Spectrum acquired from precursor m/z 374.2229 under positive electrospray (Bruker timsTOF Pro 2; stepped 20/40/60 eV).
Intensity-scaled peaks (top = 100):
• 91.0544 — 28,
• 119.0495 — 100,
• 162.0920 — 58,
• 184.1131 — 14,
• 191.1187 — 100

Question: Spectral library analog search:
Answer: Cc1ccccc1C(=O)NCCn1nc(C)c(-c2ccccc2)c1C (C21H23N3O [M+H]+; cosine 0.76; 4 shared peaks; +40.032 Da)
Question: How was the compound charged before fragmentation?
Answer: [M+H]+
Question: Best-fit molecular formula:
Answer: C24H27N3O
Question: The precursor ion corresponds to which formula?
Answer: C24H28N3O+
Question: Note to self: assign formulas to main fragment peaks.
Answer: 191.1187 C11H15N2O+; 184.1131 C13H14N+; 162.0920 C10H12NO+; 119.0495 C8H7O+; 91.0544 C7H7+
Question: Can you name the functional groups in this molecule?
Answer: amide, tertiary amine, benzene ring, indole
Question: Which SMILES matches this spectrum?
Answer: Cc1[nH]c2ccccc2c1C1=CCN(Cc2cccc(C(=O)N(C)C)c2)CC1
